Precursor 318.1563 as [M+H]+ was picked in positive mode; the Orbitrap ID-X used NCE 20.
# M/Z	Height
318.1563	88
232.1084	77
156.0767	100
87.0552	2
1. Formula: C15H19N5O3
2. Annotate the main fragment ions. 232.1084 C12H14N3O2+, 156.0767 C6H10N3O2+
3. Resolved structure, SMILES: Cc1nn(CCNC(=O)N2CCNC2=O)c(C)c1-c1ccco1
